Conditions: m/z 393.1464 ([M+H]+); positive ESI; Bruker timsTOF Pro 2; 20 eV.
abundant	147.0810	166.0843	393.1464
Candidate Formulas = C17H23F3N2O3S (+2.5 ppm), C10H27Cl2N8O2P (+5.0 ppm), C14H27F3N2O3S2 (-6.1 ppm), C15H31F2O3PS2 (-7.4 ppm), C13H19F3N8OS (+9.3 ppm); 145 CHNOPSFCl formulas within 10 ppm
Formula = C17H23F3N2O3S
Fragments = 166.0843 C7H11F3N+; 147.0810 C10H11O+
Groups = tertiary amine, sulfonamide, benzene ring, piperidine, trifluoromethyl
Name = 2-(2,3-dihydro-1-benzofuran-5-yl)-N-[1-(2,2,2-trifluoroethyl)piperidin-4-yl]ethane-1-sulfonamide
Smiles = O=S(=O)(CCc1ccc2c(c1)CCO2)NC1CCN(CC(F)(F)F)CC1
